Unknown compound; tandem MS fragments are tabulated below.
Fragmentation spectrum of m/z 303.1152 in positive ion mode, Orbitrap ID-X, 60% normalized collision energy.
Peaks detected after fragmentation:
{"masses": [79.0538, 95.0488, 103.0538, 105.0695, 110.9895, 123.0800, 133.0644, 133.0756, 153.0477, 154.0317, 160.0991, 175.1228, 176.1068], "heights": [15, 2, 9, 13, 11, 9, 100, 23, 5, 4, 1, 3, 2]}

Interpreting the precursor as [M+H]+ gives M = 303.1152 - 1.0073, i.e. 302.1079 Da.
Candidates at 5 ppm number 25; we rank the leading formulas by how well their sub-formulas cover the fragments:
C16H18N2O2S -3.2 ppm, 100%
C9H15FN8OS +1.9 ppm, 97%
C13H16F2N2O4 +0.4 ppm, 90%
Fragment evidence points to C16H18N2O2S; deviation -3.2 ppm, 9 rings plus double bonds.
Sub-formulas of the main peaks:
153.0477 C7H9N2S+, loss of C9H10O2
133.0756 C8H9N2+, loss of C8H10O2S
133.0644 C9H9O+, loss of C7H10N2OS
110.9895 C5H3OS+, loss of C11H16N2O
105.0695 C8H9+, loss of C8H10N2O2S
103.0538 C8H7+, loss of C8H12N2O2S
79.0538 C6H7+, loss of C10H12N2O2S
Substructures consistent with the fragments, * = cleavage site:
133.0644 *C(=O)c1ccc(CC)cc1
110.9895 *C(=O)c1cccs1
105.0695 *c1ccc(CC)cc1
103.0538 *c1ccc(CC)cc1
Conclusion: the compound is c1csc(C(=O)NCCNC(=O)c2ccc(CC)cc2)c1, formula C16H18N2O2S.
